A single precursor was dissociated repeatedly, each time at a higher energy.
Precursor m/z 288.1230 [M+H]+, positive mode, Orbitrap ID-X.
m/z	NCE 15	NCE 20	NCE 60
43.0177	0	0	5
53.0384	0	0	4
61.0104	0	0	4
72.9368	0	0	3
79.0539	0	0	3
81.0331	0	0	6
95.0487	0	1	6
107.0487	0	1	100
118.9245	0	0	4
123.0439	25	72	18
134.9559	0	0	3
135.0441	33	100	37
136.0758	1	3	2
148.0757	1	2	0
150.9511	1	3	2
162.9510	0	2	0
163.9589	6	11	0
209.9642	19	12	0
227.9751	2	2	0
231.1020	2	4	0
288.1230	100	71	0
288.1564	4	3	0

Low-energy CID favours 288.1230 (C16H18NO4+), whereas high-energy CID favours 107.0487 (C7H7O+).
1. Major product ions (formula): 135.0441 C8H7O2+, 123.0439 C7H7O2+, 107.0487 C7H7O+
2. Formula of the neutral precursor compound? C16H17NO4
3. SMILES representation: Cc1cc(C(=O)N(C)Cc2ccc(C(=O)O)cc2)c(C)o1
